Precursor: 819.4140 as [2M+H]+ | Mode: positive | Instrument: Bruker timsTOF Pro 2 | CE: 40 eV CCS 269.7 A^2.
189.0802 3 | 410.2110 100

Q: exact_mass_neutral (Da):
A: 409.2026
Q: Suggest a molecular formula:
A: C21H24FN7O
Q: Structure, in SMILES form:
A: CC1(C)Cc2c(cnn2-c2ccccc2F)CN(C(=O)c2nc3n(n2)CCCN3)C1
